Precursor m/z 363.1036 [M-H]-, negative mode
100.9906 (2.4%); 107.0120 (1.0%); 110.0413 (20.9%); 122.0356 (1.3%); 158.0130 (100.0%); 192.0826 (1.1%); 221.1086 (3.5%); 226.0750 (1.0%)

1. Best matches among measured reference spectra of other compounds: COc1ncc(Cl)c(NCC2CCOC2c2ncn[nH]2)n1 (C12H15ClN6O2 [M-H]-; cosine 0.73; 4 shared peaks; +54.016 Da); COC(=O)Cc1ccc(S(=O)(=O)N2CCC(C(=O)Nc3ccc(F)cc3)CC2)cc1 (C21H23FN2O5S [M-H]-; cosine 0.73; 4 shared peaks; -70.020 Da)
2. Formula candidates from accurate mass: C12H21ClF4N4S (-0.8 ppm), C17H18ClFN4O2 (+1.8 ppm), C17H20F4O2S (-3.1 ppm), C11H25FN2O6S2 (-8.0 ppm); 124 CHNOPSFCl formulas within 10 ppm
3. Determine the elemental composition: C17H18ClFN4O2
4. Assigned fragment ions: 158.0130 C5H5ClN3O-; 110.0413 C6H5FN-
5. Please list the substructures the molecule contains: amide, benzene ring, piperidine, aryl fluoride, aryl chloride
6. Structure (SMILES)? O=C(Nc1cccc(F)c1)C1CCN(c2cnn(C)c(=O)c2Cl)CC1
7. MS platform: Bruker timsTOF Pro 2
8. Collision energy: 40 eV
9. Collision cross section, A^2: 188.5
